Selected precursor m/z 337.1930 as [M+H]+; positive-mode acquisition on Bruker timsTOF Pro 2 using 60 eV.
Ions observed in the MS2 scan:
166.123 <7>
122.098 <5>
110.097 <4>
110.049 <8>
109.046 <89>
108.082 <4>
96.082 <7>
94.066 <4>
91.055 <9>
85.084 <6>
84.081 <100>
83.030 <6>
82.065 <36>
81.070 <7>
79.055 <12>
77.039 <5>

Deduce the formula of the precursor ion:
C18H26FN2O3+
State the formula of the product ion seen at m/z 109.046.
C7H6F+
Which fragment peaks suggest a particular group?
109.046 = fluorobenzyl; 77.039 = phenyl
What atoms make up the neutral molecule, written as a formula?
C18H25FN2O3
How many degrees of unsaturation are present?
7
Present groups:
amide, alcohol, tertiary amine, benzene ring, pyrrolidine, aryl fluoride
Proposed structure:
O=C(CN1CCCC1C1COCCC1O)NCc1ccccc1F
Give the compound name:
N-[(2-fluorophenyl)methyl]-2-[2-(4-hydroxyoxan-3-yl)pyrrolidin-1-yl]acetamide
